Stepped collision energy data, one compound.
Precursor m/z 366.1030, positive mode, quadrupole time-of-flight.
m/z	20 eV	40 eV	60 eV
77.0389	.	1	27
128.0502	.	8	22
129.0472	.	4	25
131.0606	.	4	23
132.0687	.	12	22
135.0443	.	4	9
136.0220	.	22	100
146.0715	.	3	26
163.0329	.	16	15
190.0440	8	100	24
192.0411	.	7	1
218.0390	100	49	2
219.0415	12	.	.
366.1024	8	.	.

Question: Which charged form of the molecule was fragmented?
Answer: [M+H]+
Question: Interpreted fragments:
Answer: 190.0440 C9H8N3S+; 163.0329 C8H7N2S+; 146.0715 C8H8N3+; 132.0687 C8H8N2+; 131.0606 C8H7N2+; 77.0389 C6H5+
Question: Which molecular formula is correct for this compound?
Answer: C18H15N5O2S
Question: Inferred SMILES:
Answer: COc1ccccc1-c1noc(CSc2nncn2-c2ccccc2)n1
